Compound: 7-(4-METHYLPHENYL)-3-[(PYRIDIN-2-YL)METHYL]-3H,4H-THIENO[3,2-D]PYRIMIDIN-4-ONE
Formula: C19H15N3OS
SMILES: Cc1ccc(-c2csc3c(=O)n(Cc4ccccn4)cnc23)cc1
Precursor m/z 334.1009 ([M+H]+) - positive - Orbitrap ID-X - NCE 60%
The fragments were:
strong (>30%): 92.0490 [C6H6N+] 110.0595
medium (5-30%): 65.0382
weak (<5%): 80.0490 [C5H6N+] 200.0523 226.0321 [C13H8NOS+] 241.0426 [C13H9N2OS+] 242.0502 [C13H10N2OS+]
